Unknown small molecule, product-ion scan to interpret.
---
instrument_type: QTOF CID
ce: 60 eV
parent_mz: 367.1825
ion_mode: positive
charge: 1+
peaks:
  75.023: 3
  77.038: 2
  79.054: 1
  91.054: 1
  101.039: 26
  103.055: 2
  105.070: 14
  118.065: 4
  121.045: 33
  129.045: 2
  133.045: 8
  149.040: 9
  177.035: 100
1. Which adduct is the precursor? [M+H]+
2. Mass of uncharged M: 366.1744
3. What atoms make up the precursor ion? C22H24FN2O2+
4. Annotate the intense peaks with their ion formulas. 177.035 C10H6FO2+, 121.045 C8H6F+, 101.039 C8H5+
5. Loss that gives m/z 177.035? C12H18N2
6. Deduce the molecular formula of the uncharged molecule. C22H23FN2O2
7. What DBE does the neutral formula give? 12
8. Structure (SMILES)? Cc1c(C(=O)NCc2ccccc2CN2CCCC2)oc2ccc(F)cc12
